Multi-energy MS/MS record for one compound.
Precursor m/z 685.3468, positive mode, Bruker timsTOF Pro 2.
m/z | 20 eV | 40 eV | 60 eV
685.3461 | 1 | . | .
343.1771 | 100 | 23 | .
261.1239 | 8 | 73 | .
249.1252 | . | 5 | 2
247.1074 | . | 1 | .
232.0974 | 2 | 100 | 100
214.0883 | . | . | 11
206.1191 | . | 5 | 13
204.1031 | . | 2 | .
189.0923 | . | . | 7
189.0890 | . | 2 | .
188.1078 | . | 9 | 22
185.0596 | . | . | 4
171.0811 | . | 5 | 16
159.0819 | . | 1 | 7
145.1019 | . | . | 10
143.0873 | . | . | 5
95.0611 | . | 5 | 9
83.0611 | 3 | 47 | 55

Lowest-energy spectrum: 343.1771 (C18H23N4O3+) on top. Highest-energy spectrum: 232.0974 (C13H14NO3+) on top.
ADDUCT: [2M+H]+
FORMULA: C18H22N4O3
SMILES: Cc1n[nH]cc1CNC(=O)N1CCC(c2ccccc2C(=O)O)CC1
NAME: 2-(1-{[(3-methyl-1H-pyrazol-4-yl)methyl]carbamoyl}piperidin-4-yl)benzoic acid
